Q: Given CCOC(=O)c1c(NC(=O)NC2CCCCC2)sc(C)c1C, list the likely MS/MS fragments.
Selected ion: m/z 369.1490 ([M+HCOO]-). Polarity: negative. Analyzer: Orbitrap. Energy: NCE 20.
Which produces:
323.1428 100 C16H23N2O3S-
198.0588 32 C9H12NO2S-
152.0181 9
44.9977 24 CHO2-
